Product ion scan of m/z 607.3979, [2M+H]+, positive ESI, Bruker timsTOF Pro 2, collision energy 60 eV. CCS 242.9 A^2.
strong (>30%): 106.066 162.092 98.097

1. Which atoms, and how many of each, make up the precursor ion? C34H51N6O4+
2. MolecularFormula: C17H25N3O2
3. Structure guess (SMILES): CCNC(=O)c1ccc(CNC(=O)C2(N)CCCCC2)cc1
